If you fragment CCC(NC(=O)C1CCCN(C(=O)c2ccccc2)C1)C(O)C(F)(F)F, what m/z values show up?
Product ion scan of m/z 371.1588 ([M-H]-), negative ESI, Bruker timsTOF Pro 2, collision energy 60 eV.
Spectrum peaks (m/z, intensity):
high [>30%]	68.9959 [CF3-]	84.0089	84.0452 [C4H6NO-]	112.0397 [C5H6NO2-]	120.0453 [C7H6NO-]	139.0628 [C7H9NO2-]	150.0931
mid [5-30%]	83.0510 [C5H7O-]	86.0595 [C4H8NO-]	110.0242	110.0604 [C6H8NO-]	112.0437	119.0882	120.0520	138.0911 [C8H12NO-]	140.1070 [C8H14NO-]	146.0607 [C9H8NO-]	146.0655	168.1020 [C9H14NO2-]	188.1086 [C12H14NO-]
